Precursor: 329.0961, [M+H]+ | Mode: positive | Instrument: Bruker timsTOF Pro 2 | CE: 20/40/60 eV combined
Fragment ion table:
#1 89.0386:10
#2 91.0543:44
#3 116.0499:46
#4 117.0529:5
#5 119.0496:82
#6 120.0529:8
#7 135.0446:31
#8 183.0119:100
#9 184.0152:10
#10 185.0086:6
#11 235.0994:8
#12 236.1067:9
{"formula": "C17H16N2O3S", "smiles": "CN(Cc1cccc(C#N)c1)S(=O)(=O)c1ccc2c(c1)CCO2"}
